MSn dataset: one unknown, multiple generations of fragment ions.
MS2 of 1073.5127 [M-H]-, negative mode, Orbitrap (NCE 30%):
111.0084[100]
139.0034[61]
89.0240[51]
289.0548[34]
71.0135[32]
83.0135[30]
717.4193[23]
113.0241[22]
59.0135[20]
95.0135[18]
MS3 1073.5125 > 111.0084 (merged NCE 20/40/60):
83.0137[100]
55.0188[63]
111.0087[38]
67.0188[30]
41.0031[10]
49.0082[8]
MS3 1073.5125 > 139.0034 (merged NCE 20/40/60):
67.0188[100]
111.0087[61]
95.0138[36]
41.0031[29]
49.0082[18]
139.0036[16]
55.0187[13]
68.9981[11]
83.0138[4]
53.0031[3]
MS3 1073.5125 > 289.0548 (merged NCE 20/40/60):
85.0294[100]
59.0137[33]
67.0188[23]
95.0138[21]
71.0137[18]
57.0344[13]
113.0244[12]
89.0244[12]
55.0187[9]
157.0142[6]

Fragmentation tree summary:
C52H81O23- -(C47H78O20)-> C5H3O3-
Which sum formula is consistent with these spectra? C52H82O23. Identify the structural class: Prenol lipids / Terpene glycosides. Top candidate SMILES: CC1(C)CCC2(C(=O)OC3OC(CO)C(O)C(O)C3O)C(O)CC3(C)C(=CCC4C5(C)CCC(OC6OC(C(=O)O)C(OC7OCC(O)C(O)C7O)C(OC7OCC(O)(CO)C7O)C6O)C(C)(C)C5CCC43C)C2C1.
